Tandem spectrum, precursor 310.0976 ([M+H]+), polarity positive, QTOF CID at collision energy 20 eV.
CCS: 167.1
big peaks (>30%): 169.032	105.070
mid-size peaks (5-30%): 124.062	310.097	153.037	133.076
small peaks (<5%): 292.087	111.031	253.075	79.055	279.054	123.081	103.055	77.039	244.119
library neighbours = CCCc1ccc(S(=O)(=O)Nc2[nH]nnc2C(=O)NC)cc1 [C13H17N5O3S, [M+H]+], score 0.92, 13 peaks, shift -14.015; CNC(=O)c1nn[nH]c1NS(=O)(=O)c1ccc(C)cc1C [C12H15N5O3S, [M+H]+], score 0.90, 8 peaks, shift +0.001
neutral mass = 309.0896
candidate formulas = C12H15N5O3S (+2.5 ppm), C18H16NO2P (-5.0 ppm), C15H17FNO3P (-8.7 ppm), C7H19ClF2N5O2P (-9.6 ppm); 47 CHNOPSFCl formulas within 10 ppm
formula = C12H15N5O3S
fragments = 292.087 C12H14N5O2S+; 169.032 C8H9O2S+; 153.037 C8H9OS+; 124.062 C4H6N5+; 105.070 C8H9+
smiles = CNC(=O)c1nn[nH]c1NS(=O)(=O)c1ccc(C)c(C)c1
